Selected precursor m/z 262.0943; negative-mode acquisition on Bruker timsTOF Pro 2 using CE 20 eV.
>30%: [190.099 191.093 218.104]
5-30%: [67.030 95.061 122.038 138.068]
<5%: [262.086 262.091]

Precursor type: [M-H]-. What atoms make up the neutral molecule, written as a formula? C11H13N5O3. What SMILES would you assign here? CCn1nccc1C(=O)Nc1cnn(CC(=O)O)c1.
